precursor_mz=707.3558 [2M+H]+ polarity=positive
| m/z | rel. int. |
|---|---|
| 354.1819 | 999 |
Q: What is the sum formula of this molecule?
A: C20H23N3O3
Q: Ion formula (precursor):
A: C40H47N6O6+
Q: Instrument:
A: Bruker timsTOF Pro 2
Q: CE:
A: 20 eV
Q: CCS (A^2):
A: 269.1
